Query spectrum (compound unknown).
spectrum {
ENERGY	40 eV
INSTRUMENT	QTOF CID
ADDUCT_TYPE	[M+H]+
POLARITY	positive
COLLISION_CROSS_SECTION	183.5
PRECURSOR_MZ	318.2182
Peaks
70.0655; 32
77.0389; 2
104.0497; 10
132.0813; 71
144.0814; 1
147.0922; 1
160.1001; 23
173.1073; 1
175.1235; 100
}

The [M+H]+ assignment implies a neutral mass of 318.2182 - 1.0073 = 317.2109 Da.
Mass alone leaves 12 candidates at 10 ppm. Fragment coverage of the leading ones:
C11H27N9S -0.3 ppm, 14%
C18H27N3O2 +1.9 ppm, 100%
C11H24FN9O +6.7 ppm, 24%
C13H25F2N7 -9.5 ppm, 24%
C18H27N3O2 accounts for the largest share of fragment intensity and is selected (+1.9 ppm, RDBE 7).
Breaking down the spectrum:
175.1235 C11H15N2+, loss of C7H13NO2
160.1001 C10H12N2+, loss of C8H16NO2
132.0813 C9H10N+, loss of C9H18N2O2
104.0497 C7H6N+, loss of C11H22N2O2
70.0655 C4H8N+, loss of C14H20N2O2
Note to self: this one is O=C(CCN1CCN(c2ccccc2)CC1)NCC1CCOC1, C18H27N3O2.
